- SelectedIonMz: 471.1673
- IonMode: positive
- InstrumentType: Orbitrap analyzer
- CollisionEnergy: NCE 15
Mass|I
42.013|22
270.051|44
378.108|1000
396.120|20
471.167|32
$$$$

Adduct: [M+H]+
Neutral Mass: 470.1590
Candidate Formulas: C15H24F6N4O6 (0.0 ppm), C26H22N4O5 (+2.1 ppm), C18H27ClN8O3S (-3.2 ppm), C18H26N6O7S (+3.5 ppm), C21H22F4N4O4 (+4.9 ppm); 159 CHNOPSFCl formulas within 5 ppm
Formula: C26H22N4O5
Fragments: 378.108 C20H16N3O5+, 270.051 C13H8N3O4+
Groups: amide; methoxy; benzene ring; pyrazole
Smiles: c1(C(=O)Nc2ccccc2)cnn2c1N=C(c1c(O)cc(C)oc1=O)CC2c1ccc(OC)cc1
